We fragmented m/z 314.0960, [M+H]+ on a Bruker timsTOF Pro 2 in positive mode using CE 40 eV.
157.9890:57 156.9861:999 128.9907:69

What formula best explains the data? C15H17ClFNO3. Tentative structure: O=C(O)CCC1CCCN(C(=O)c2ccc(Cl)cc2F)C1.
